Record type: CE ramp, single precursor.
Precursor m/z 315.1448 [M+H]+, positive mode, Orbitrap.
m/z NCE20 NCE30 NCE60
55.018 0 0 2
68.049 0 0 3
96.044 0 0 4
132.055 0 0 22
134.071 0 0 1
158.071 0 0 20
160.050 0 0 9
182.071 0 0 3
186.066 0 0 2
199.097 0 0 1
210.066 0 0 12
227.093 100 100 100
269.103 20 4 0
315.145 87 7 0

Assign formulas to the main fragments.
269.103 C14H13N4O2+, 227.093 C12H11N4O+, 210.066 C12H8N3O+
Provide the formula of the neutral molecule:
C16H18N4O3
Tentative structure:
CCOC(=O)CCc1c(C)[nH]n(-c2nc3ccccc3[nH]2)c1=O
